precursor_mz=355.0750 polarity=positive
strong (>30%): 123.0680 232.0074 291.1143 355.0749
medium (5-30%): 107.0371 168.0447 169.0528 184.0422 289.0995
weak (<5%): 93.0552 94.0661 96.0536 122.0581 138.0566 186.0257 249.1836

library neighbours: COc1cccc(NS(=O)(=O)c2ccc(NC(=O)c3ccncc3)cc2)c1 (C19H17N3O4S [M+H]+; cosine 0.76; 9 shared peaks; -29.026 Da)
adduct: [M+H]+
neutral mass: 354.0674
candidate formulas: C18H14N2O4S (+0.8 ppm), C8H18ClF2N4O5P (+1.6 ppm), C18H12ClFN4O (-1.8 ppm), C13H18ClF2N2O3P (-9.7 ppm); 134 CHNOPSFCl formulas within 10 ppm
formula: C18H14N2O4S
groups: lactam; methoxy; aniline nitrogen; sulfonamide; benzene ring
smiles: c1(NS(=O)(=O)c2ccc3c4c(cccc24)C(=O)N3)cccc(OC)c1
instrument: Bruker timsTOF Pro 2
collision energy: 20 eV
ccs: 271.9
